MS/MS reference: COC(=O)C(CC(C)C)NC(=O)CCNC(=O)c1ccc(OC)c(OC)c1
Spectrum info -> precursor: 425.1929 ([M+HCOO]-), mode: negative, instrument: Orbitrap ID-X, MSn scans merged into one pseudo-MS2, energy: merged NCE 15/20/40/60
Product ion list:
Abundant, above 30% of base peak	44.9976 [CHO2-], 347.1591 [C18H23N2O5-]
Less abundant, 5-30%	41.9981 [CNO-], 81.0216 [C4H3NO-], 154.0863 [C8H12NO2-], 166.0863 [C9H12NO2-], 180.0655 [C9H10NO3-], 379.1854 [C19H27N2O6-]
Low abundance, below 5%	109.0164 [C5H3NO2-], 110.0968 [C7H12N-], 123.0442 [C7H7O2-], 138.0918 [C8H12NO-], 244.1201, 259.1435 [C15H19N2O2-]
